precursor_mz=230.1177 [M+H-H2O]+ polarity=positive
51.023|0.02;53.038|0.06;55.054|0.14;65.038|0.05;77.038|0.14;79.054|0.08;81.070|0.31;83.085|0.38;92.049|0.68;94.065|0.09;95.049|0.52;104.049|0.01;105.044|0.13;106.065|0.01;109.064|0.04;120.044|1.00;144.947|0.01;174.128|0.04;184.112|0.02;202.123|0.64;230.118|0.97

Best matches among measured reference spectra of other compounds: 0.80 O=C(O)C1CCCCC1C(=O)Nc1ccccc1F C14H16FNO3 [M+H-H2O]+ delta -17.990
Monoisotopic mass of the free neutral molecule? 247.1208
Based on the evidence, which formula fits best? C14H17NO3
SMILES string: O=C(O)C1CCCCC1C(=O)Nc1ccccc1
Instrument: Orbitrap ID-X
Collision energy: NCE 20/30/60 merged
